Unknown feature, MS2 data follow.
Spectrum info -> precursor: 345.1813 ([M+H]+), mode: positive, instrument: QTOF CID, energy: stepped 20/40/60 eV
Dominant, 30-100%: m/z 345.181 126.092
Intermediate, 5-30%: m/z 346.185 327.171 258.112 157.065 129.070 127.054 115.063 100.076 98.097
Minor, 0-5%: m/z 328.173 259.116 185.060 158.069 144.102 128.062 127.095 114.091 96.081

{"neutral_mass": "344.1736", "precursor_ion": "C19H25N2O4+", "fragments": "258.112 C15H16NO3+; 157.065 C11H9O+; 126.092 C7H12NO+; 115.063 C5H9NO2+; 100.076 C5H10NO+", "neutral_losses": "C4H9NO (morpholine) to 258.112", "diagnostic_ions": "100.076 = methylene-morpholinium", "formula": "C19H24N2O4", "rdbe": "9", "groups": "amide, alcohol, tertiary amine, benzene ring, morpholine", "smiles": "O=C(COc1ccc2ccccc2c1)NCC(O)CN1CCOCC1"}
